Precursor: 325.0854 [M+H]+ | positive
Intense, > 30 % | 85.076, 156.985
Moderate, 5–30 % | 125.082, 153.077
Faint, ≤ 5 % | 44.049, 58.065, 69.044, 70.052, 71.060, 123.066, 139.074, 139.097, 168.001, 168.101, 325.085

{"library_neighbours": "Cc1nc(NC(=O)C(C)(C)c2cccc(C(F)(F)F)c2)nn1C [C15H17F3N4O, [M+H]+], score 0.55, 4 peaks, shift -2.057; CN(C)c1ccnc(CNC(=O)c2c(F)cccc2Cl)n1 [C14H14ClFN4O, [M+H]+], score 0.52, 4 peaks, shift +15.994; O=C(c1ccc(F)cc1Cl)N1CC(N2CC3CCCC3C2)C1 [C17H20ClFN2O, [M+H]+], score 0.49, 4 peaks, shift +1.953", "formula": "C14H14ClFN4O2", "fragments": "156.985 C7H3ClFO+, 153.077 C6H9N4O+, 125.082 C5H9N4+", "rdbe": "9", "smiles": "COc1ncc(NC(=O)c2ccc(F)cc2Cl)c(N(C)C)n1", "instrument": "Orbitrap ID-X", "collision_energy": "60% (normalized)"}
